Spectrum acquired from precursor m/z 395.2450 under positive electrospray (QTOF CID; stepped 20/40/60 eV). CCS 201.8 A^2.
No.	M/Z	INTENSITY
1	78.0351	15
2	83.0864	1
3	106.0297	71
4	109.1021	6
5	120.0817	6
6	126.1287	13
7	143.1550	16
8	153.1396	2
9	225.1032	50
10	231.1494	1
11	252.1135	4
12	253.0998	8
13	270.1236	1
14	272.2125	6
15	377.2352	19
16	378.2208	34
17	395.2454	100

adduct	[M+H]+
formula	C23H30N4O2
smiles	NCC(NC(=O)C(Cc1ccccc1)NC(=O)c1cccnc1)C1CCCCC1
